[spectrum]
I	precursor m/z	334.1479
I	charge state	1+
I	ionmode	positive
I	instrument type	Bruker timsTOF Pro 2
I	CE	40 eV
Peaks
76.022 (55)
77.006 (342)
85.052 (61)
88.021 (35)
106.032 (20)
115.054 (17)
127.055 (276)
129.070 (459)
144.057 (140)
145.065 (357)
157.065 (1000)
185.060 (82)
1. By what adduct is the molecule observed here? [M+H]+
2. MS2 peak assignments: 157.065 C11H9O+, 145.065 C10H9O+, 129.070 C10H9+, 127.055 C10H7+, 77.006 C2H5OS+
3. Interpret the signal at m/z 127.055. C10H7+
4. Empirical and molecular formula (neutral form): C18H23NO3S
5. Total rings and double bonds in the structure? 8
6. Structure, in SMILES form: CC(C)(C)S(=O)CCNC(=O)COc1ccc2ccccc2c1
